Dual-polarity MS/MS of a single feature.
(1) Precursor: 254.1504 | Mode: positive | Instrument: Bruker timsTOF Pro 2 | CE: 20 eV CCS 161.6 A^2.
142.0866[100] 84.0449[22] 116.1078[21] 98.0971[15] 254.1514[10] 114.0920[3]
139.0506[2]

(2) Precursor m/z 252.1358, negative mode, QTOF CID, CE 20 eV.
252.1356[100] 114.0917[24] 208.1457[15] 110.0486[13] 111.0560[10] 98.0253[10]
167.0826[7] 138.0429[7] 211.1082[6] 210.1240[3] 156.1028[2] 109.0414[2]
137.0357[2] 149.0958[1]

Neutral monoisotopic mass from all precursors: 253.1431 from 254.1504 as [M+H]+; 253.1431 from 252.1358 as [M-H]-.
formula: C12H19N3O3
fragments: from the [M-H]- precursor, 208.1457 C11H18N3O-, 114.0917 C6H12NO-, 111.0560 C5H7N2O-, 110.0486 C5H6N2O-, 98.0253 C4H4NO2-
name: N-(3,5-dimethyl-1,2-oxazol-4-yl)-2,6-dimethylmorpholine-4-carboxamide
smiles: Cc1noc(C)c1NC(=O)N1CC(C)OC(C)C1
